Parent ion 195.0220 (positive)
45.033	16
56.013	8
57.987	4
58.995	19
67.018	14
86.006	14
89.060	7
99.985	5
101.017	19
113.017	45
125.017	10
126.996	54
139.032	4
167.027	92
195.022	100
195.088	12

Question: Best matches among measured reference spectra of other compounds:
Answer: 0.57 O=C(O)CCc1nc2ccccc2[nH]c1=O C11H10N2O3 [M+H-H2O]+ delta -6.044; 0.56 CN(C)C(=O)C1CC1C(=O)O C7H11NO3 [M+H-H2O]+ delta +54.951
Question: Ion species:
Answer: [M+H-H2O]+
Question: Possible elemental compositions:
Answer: C8H8N2O3S (-1.3 ppm), C6H2F2N6O (-2.5 ppm), C8H5F5O (-3.6 ppm); 8 CHNOPSFCl formulas within 5 ppm
Question: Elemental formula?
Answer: C8H8N2O3S
Question: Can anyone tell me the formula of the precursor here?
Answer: C8H7N2O2S+
Question: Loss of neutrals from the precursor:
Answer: CO (carbon monoxide) to 167.027
Question: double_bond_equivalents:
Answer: 6
Question: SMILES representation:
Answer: O=C(O)C1CC(=O)N(c2nccs2)C1
Question: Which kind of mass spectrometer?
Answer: Orbitrap ID-X, MSn scans merged into one pseudo-MS2
Question: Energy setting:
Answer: stepped or merged NCE 20/30/40/60
